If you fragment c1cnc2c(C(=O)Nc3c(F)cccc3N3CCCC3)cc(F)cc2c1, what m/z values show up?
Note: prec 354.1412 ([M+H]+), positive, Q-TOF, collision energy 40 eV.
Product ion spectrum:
over 30%: 174.036
5 to 30%: 176.051, 160.056, 146.040
Ion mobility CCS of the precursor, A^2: 177.4
